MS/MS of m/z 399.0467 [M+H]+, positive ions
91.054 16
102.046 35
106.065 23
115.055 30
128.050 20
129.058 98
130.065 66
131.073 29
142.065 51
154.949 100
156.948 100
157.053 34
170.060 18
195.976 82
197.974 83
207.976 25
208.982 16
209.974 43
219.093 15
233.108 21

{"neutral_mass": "398.0378", "formula": "C18H15BrN4O2", "fragments": "154.949 C6H4Br+, 131.073 C9H9N+, 130.065 C9H8N+, 129.058 C9H7N+, 128.050 C9H6N+, 106.065 C7H8N+, 102.046 C8H6+, 91.054 C7H7+", "diagnostic_ions": "91.054 = benzyl/tropylium", "smiles": "Cc1c(C(=O)Nc2ccc3c(c2)COC3)nnn1-c1cccc(Br)c1", "instrument": "Bruker timsTOF Pro 2", "collision_energy": "60 eV", "ccs": "193.5"}
